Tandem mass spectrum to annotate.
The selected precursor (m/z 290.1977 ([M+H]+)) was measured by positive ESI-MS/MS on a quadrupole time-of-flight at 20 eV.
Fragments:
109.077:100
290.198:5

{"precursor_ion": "C15H24N5O+", "formula": "C15H23N5O", "groups": "tertiary amine; piperidine; pyrazole", "smiles": "Cc1nnc(C2CCCN(Cc3cn(C)nc3C)C2C)o1"}
